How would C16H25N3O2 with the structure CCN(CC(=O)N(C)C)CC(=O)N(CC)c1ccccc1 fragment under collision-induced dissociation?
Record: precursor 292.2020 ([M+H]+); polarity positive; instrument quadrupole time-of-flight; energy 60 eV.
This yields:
[72.0808,65] "C4H10N+"
[77.0386,202] "C6H5+"
[79.0539,199] "C6H7+"
[91.0542,169] "C7H7+"
[106.0654,999] "C7H8N+"
[119.0724,55] "C8H9N+"
[120.0449,77] "C7H6NO+"
[134.0969,548] "C9H12N+"
